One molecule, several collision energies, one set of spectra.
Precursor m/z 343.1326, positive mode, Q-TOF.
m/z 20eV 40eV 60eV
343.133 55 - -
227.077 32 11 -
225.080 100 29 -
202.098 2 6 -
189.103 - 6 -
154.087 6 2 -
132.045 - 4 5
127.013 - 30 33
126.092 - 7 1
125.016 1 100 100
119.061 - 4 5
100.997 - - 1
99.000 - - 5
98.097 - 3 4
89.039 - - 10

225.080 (C11H14ClN2O+) rules the low-energy spectrum, and 125.016 (C7H6Cl+) rules the high-energy one.
1. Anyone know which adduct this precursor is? [M+H]+
2. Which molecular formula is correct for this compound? C18H19ClN4O
3. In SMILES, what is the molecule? O=C(NCCCn1cnc2ccccc21)NCc1ccc(Cl)cc1
